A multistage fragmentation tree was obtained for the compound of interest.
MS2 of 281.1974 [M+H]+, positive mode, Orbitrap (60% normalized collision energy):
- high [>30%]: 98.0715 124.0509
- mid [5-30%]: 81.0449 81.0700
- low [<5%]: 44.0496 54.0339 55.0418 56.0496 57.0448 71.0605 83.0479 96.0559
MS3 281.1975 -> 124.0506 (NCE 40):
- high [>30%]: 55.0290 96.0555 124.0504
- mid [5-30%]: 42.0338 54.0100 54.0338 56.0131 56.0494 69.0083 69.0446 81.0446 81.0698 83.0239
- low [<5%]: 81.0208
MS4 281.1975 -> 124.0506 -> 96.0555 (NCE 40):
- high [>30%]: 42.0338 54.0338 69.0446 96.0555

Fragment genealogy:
C14H25N4O2+ -(C9H19NO)-> C5H6N3O+ -(CO)-> C4H6N3+
Chemical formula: C14H24N4O2. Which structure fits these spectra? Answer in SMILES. Cn1nccc1NC(=O)NC(C)(CO)C1CCCCC1.
